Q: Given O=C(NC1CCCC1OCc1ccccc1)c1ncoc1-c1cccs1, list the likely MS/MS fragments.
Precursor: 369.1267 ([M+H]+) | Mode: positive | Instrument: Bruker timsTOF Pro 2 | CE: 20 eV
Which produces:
|M/Z|Height|Annotation|
|---|---|---|
|261.0698|100|C13H13N2O2S+|
|268.0433|54||
|242.0639|49||
|91.0550|39|C7H7+|
|369.1277|35|C20H21N2O3S+|
|351.1165|30|C20H19N2O2S+|
|177.9967|19|C8H4NO2S+|
|195.0230|11||
Collision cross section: 181.7
